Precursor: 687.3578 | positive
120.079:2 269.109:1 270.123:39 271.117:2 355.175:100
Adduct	[2M+Na]+
Formula	C17H24N4O3
Fragments	355.175 C17H24N4NaO3+; 270.123 C15H16N3O2+
Smiles	[nH]1cc(CN2CCOCC2)cc(-c2noc(CC(C)CC)n2)c1=O
Instrument	Bruker timsTOF Pro 2
Collision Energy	60 eV
Ccs	283.8
